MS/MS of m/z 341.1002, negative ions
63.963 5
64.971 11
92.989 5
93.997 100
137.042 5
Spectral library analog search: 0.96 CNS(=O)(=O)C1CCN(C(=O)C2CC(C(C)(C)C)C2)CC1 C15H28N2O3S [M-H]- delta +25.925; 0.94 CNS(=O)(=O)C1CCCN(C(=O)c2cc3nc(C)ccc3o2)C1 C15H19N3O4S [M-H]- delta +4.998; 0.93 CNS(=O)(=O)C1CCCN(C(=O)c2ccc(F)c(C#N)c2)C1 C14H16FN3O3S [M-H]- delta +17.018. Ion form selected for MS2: [M-H]-. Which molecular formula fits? C15H22N2O3S2. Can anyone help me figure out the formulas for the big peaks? 137.042 C8H9S-, 93.997 CH4NO2S-, 92.989 CH3NO2S-, 64.971 HO2S-, 63.963 O2S-. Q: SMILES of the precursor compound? CNS(=O)(=O)C1CCN(C(=O)c2csc3c2CCCC3)CC1. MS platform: Bruker timsTOF Pro 2. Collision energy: 40 eV. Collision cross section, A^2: 186.2.
